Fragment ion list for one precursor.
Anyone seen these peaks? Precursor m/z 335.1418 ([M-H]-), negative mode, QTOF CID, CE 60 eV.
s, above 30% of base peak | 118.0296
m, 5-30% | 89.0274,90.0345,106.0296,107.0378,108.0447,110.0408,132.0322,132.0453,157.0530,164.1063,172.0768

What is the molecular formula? C17H21FN2O4
Which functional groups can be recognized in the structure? carboxylic acid, amide, benzene ring, piperidine, aryl fluoride
Please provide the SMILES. CC(C)C(=O)N1CCC(C(=O)Nc2ccc(C(=O)O)cc2F)CC1
Proposed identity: 3-fluoro-4-[1-(2-methylpropanoyl)piperidine-4-amido]benzoic acid
